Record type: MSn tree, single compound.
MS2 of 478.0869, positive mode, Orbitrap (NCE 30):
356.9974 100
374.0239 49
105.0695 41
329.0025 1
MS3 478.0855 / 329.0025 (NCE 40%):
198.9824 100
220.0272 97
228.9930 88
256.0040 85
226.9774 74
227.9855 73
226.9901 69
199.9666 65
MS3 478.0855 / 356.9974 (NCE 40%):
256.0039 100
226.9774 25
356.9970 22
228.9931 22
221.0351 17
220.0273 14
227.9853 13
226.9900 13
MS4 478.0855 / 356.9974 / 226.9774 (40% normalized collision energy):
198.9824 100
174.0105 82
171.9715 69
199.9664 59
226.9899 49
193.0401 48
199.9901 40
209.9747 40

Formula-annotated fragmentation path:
C21H22Cl2N5O2S+, minus C9H11NO gives C12H11Cl2N4OS+
C21H22Cl2N5O2S+, minus C8H11N gives C13H11Cl2N4O2S+
adduct	[M+H]+
formula	C21H21Cl2N5O2S
smiles	CC(NC(=O)CSc1nnc(CC(=O)Nc2ccc(Cl)c(Cl)c2)n1C)c1ccccc1
